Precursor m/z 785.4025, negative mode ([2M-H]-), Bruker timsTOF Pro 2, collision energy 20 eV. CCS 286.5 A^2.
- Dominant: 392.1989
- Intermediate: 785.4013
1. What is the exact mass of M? 393.2052
2. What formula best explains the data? C23H27N3O3
